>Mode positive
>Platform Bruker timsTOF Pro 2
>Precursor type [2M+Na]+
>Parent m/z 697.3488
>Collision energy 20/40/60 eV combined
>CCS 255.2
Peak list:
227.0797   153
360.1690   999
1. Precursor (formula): C40H46N6NaO4+
2. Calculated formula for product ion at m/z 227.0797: C11H12N2NaO2+
3. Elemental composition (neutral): C20H23N3O2
4. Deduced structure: CNC(=O)c1cccc(CCNC(=O)N2CCc3ccccc3C2)c1
